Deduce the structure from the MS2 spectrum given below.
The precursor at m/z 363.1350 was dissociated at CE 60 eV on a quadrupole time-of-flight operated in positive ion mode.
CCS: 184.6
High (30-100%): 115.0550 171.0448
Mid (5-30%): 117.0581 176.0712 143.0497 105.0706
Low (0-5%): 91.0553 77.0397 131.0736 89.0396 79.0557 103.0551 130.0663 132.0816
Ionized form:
[M+H]+
What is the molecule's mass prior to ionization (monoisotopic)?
362.1267
What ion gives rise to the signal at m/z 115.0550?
C9H7+
Formula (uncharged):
C21H18N2O4
Index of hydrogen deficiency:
14
Functional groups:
amide, phenol, carbamate, benzene ring
Canonical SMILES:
O=C(NCc1cccc(N2CCOC2=O)c1)c1cc2ccccc2cc1O
